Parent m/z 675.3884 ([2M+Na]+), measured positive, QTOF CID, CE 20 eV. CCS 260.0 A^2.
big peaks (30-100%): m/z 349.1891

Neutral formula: C20H26N2O2. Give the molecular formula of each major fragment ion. 349.1891 C20H26N2NaO2+. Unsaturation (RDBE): 9.
